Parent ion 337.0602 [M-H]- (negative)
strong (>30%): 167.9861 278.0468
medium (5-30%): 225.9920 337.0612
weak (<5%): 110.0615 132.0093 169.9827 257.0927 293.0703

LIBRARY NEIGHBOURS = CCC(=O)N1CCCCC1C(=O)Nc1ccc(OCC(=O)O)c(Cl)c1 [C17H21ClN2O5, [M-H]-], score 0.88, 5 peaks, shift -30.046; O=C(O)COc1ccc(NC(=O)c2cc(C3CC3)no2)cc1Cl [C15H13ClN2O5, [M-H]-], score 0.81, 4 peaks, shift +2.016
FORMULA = C15H15ClN2O5
FRAGMENTS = 293.0703 C14H14ClN2O3-, 278.0468 C13H11ClN2O3-, 225.9920 C9H5ClNO4-, 167.9861 C7H3ClNO2-, 132.0093 C7H2NO2-
NEUTRAL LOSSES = CO2 (carbon dioxide) to 293.0703
SMILES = N#CC1(C(=O)Nc2ccc(OCC(=O)O)c(Cl)c2)CCOCC1
NAME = 2-[2-chloro-4-(4-cyanooxane-4-amido)phenoxy]acetic acid
INSTRUMENT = Bruker timsTOF Pro 2
COLLISION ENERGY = 20/40/60 eV combined
CCS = 179.6
